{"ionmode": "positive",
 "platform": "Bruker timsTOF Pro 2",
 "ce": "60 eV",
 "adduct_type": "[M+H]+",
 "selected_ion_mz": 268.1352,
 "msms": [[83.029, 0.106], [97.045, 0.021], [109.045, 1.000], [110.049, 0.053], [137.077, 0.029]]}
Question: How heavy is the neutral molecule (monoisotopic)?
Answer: 267.1271
Question: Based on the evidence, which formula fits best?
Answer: C14H18FNO3
Question: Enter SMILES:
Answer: OC(=O)CC(C)NC(=O)C(C)(C)c1cccc(F)c1
